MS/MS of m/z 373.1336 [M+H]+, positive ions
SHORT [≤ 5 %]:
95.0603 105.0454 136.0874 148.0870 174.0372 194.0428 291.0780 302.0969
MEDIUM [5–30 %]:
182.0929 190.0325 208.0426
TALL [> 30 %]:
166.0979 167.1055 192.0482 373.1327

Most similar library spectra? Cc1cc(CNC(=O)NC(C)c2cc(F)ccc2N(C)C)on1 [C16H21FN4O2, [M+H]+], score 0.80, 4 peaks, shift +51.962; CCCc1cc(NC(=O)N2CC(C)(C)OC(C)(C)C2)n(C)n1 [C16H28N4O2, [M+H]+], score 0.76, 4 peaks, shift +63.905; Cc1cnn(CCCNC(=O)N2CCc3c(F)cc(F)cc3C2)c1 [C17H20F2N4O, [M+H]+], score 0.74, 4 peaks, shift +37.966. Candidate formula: C18H20N4O3S. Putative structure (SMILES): Cc1cnc2c(S(=O)(=O)N3CCOC(c4cnn(C)c4)C3)cccc2c1. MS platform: Bruker timsTOF Pro 2. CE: 20 eV. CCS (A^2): 183.8.
